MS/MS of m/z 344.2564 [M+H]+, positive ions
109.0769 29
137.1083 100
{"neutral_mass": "343.2484", "candidate_formulas": "C15H30FN7O (-1.3 ppm), C18H29N7 (+2.0 ppm), C22H33NO2 (-5.8 ppm), C17H33N3O4 (+5.9 ppm), C15H33N7S (-7.8 ppm); 11 CHNOPSFCl formulas within 10 ppm", "formula": "C18H29N7", "rdbe": "8", "smiles": "CCn1nc(C)c(CNCC2CCCN2c2cc(NC)ncn2)c1C", "name": "6-[2-({[(1-ethyl-3,5-dimethyl-1H-pyrazol-4-yl)methyl]amino}methyl)pyrrolidin-1-yl]-N-methylpyrimidin-4-amine", "instrument": "Bruker timsTOF Pro 2", "collision_energy": "40 eV", "ccs": "186.7"}
